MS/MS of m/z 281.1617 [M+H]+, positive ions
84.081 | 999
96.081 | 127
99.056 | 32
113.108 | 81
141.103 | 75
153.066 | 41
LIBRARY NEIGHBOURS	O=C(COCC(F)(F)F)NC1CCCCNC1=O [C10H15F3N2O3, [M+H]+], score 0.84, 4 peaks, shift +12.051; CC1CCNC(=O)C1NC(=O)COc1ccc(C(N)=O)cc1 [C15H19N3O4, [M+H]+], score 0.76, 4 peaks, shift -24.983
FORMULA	C13H20N4O3
FRAGMENTS	153.066 C7H9N2O2+; 141.103 C7H13N2O+; 113.108 C6H13N2+; 99.056 C4H7N2O+; 96.081 C6H10N+; 84.081 C5H10N+
SMILES	Cc1cc(NC(=O)CCN2CCCCC2C(N)=O)no1
NAME	1-{2-[(5-methyl-1,2-oxazol-3-yl)carbamoyl]ethyl}piperidine-2-carboxamide
INSTRUMENT	Bruker timsTOF Pro 2
COLLISION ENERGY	40 eV
CCS	164.0
